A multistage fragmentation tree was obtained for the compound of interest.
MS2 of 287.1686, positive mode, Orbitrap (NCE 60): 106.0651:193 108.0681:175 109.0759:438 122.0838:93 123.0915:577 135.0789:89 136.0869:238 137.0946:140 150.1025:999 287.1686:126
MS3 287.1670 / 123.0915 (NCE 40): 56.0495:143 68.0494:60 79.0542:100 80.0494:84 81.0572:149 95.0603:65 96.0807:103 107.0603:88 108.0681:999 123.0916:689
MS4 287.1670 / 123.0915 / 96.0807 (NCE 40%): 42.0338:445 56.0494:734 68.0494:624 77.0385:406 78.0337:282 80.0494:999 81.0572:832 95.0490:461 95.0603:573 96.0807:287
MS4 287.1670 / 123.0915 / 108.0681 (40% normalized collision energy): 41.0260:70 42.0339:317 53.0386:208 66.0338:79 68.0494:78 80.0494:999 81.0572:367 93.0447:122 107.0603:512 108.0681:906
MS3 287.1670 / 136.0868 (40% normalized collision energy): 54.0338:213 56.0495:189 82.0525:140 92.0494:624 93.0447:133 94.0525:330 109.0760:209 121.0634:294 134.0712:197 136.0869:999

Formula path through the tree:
C13H21F2N4O+, minus C6H11F2NO gives C7H10N3+
1. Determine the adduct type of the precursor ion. [M+H]+
2. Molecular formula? C13H20F2N4O
3. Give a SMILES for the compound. CCc1cc(N2CCN(CC(F)(F)CO)CC2)ncn1
